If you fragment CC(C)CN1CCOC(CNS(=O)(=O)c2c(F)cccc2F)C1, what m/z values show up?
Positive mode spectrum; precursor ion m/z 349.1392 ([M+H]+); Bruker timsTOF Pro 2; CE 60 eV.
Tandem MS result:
**strong (above 30% of base peak)** 100.0769 [C5H10NO+] 113.0205 [C6H3F2+] 129.0154 141.0266 176.9822 [C6H3F2O2S+]
**medium (5-30%)** 82.0657 [C5H8N+] 88.0765 [C4H10NO+] 101.0203
Collision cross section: 179.8
